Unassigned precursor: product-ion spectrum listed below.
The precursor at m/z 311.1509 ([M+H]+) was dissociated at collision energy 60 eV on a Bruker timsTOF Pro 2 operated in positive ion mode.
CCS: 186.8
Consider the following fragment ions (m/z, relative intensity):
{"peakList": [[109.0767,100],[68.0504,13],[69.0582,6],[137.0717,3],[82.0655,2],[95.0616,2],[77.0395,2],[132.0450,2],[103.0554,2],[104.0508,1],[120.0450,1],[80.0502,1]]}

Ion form [M+H]+; neutral M computed as 311.1509 - 1.0073 = 310.1436.
formula_candidates=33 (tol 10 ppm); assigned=C17H18N4O2; error=+2.1 ppm; rdbe=11
The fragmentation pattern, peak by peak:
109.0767 C6H9N2+, loss of C11H10N2O2
69.0582 C4H7N+, loss of C13H12N3O2
68.0504 C4H6N+, loss of C13H13N3O2
Matched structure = 4-({1-[2-(3,5-dimethyl-1H-pyrazol-4-yl)acetyl]azetidin-3-yl}oxy)benzonitrile, C17H18N4O2, Cc1n[nH]c(C)c1CC(=O)N1CC(Oc2ccc(C#N)cc2)C1
